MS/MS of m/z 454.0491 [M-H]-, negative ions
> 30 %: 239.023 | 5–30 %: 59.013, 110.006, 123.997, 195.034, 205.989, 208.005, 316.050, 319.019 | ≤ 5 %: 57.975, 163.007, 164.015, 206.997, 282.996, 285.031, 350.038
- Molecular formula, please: C16H17N5O7S2
- Indicative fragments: 59.013 = acetate or sugar cross-ring ion
- Compound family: Beta lactams
- Biosynthetic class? Amino acids and Peptides > β-lactams > Cephalosporins
- Please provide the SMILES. CON=C(C(=O)NC1C(=O)N2C(C(=O)O)=C(COC(C)=O)CSC12)c1csc(N)n1
- Proposed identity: cefotaxime
- Instrument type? Orbitrap ID-X
- Energy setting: NCE 20%
